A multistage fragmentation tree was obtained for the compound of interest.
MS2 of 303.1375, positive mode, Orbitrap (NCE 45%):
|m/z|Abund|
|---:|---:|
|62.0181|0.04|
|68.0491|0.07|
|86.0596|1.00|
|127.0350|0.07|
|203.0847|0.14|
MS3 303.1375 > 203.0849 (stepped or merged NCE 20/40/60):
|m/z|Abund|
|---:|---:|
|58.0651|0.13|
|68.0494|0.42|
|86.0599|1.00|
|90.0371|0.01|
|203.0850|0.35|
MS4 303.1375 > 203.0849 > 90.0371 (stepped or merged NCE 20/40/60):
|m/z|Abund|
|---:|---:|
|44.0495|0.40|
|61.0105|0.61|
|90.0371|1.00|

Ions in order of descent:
C13H23N2O4S+ -(C5H8O2)-> C8H15N2O2S+ -(C5H7NO2)-> C3H8NS+
Adduct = [M+H]+
Formula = C13H22N2O4S
Smiles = CC(C)(C)OC(=O)N1CC(O)CC1C(=O)N1CCSC1
